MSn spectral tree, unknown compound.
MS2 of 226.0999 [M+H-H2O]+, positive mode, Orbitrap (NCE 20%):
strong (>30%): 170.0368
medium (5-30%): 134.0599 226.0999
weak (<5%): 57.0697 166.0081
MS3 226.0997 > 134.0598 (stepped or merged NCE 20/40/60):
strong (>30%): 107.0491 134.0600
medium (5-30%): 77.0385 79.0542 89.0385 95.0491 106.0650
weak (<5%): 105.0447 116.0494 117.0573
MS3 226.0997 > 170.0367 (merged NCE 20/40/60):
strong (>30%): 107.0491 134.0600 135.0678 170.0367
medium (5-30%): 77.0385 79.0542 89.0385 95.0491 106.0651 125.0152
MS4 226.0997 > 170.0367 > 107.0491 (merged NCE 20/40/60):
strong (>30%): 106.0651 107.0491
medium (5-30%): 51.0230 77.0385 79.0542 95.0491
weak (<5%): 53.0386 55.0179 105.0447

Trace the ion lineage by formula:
C12H17ClNO+ -(C4H9Cl)-> C8H8NO+
C12H17ClNO+ -(C4H8)-> C8H9ClNO+ -(CH2ClN)-> C7H7O+
1. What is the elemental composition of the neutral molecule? C12H18ClNO2
2. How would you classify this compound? Benzenoids > Phenols > Halophenols
3. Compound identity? Hoku-81
4. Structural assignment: CC(C)(C)NCC(O)c1ccc(O)cc1Cl
